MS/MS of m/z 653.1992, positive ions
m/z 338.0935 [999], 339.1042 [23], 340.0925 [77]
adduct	[2M+Na]+
formula	C16H17N3O2S
precursor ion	C32H34N6NaO4S2+
rdbe	10
instrument	Bruker timsTOF Pro 2
collision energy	20 eV
ccs	243.1
